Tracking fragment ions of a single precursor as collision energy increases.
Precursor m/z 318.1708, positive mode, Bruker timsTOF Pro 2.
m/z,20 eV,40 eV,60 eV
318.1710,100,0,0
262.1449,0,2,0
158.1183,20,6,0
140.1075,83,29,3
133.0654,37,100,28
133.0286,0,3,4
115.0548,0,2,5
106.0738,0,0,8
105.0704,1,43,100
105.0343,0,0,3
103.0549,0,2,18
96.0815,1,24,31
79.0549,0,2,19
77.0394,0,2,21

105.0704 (C8H9+) becomes the base peak at high energy, while 318.1710 (C18H24NO4+) holds that role at low energy.
ADDUCT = [M+H]+
FRAGMENTS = 158.1183 C8H16NO2+; 140.1075 C8H14NO+; 133.0654 C9H9O+; 105.0704 C8H9+; 103.0549 C8H7+; 96.0815 C6H10N+; 79.0549 C6H7+; 77.0394 C6H5+
FORMULA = C18H23NO4
SMILES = O=C(O)CCC1CCCN(C(=O)C2CCOc3ccccc32)C1
